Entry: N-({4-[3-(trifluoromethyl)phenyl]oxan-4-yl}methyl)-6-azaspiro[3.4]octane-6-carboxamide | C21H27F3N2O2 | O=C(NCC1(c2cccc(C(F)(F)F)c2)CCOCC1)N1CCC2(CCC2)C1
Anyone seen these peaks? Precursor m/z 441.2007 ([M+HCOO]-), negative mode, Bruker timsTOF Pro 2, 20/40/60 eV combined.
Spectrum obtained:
over 30%: 229.084
5 to 30%: 179.065 / 179.069 / 199.071 / 395.194
up to 5%: 61.989 / 171.041 / 224.984
